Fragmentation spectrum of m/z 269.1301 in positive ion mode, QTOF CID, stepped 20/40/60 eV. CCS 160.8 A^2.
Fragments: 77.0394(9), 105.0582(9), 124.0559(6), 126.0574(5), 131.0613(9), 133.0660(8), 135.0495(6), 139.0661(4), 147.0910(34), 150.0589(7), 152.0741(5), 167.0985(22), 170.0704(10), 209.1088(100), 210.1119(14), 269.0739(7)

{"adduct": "[M+H]+", "neutral_mass": "268.1223", "precursor_ion": "C13H18FN2O3+", "fragments": "167.0985 C9H12FN2+, 150.0589 C8H7FN2+, 135.0495 C8H6FN+, 124.0559 C7H7FN+", "formula": "C13H17FN2O3", "rdbe": "6", "groups": "ester; amide; methoxy; aniline nitrogen; benzene ring; aryl fluoride", "name": "methyl 2-[(3-acetamido-4-fluorophenyl)amino]butanoate", "smiles": "CCC(Nc1ccc(F)c(NC(C)=O)c1)C(=O)OC"}
